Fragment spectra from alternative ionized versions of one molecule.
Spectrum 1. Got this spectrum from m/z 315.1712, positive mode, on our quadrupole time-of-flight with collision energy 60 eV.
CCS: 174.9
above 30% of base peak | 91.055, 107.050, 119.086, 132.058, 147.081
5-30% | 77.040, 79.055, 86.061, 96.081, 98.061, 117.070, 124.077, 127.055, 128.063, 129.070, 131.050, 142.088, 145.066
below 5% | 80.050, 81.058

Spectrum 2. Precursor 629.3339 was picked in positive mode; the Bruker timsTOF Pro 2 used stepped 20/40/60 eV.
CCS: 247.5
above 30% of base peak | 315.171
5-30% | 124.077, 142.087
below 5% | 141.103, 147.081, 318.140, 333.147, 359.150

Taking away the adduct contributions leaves 314.1639 from 315.1712 as [M+H]+; 314.1633 from 629.3339 as [2M+H]+.
- Provide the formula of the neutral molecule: C18H22N2O3
- Identify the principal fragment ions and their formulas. from the [2M+H]+ precursor, 315.171 C18H23N2O3+; 147.081 C10H11O+; 141.103 C7H13N2O+; 124.077 C7H10NO+
- Annotation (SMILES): C1(N2CCCC2=O)CN(C(=O)C2CCCc3c(O)cccc32)C1
